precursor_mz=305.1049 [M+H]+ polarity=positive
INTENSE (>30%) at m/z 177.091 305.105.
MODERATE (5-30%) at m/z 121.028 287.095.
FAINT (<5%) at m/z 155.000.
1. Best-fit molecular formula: C16H17ClN2O2
2. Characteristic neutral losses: H2O (water) to 287.095
3. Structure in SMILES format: CCCCOc1ccc(C(=O)Nc2ccc(Cl)cn2)cc1
4. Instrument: Orbitrap ID-X
5. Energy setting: NCE 20%
